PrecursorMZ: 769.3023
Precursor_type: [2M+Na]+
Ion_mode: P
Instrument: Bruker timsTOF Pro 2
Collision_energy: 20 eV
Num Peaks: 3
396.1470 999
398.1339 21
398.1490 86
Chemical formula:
C18H23N5O2S
